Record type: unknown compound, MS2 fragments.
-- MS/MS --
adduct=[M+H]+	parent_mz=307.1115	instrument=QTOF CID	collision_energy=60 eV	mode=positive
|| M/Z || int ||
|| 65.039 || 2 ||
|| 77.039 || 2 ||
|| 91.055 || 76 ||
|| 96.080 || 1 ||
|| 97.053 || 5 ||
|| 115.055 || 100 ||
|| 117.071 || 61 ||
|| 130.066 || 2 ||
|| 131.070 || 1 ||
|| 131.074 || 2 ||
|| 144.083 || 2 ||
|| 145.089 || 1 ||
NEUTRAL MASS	306.1038
PRECURSOR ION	C15H19N2O3S+
DIAGNOSTIC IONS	91.055 = benzyl/tropylium; 77.039 = phenyl
FORMULA	C15H18N2O3S
RDBE	8
NAME	N-(2,3-dihydro-1H-inden-2-yl)-N,3,5-trimethyl-1,2-oxazole-4-sulfonamide
SMILES	Cc1noc(C)c1S(=O)(=O)N(C)C1Cc2ccccc2C1
